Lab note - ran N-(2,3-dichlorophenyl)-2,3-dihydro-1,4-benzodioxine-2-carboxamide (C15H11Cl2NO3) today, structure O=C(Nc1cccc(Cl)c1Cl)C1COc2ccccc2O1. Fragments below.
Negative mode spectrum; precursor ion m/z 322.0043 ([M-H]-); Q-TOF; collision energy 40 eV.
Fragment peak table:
# BIG PEAKS
93.0335 109.0309 121.0295
# MID-SIZE PEAKS
121.0328 159.9720
